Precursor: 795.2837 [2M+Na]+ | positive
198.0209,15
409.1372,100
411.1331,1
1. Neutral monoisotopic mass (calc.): 386.1476
2. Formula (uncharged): C18H24F2N2O3S
3. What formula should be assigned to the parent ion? C36H48F4N4NaO6S2+
4. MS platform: Bruker timsTOF Pro 2
5. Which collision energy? 60 eV
6. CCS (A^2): 274.8
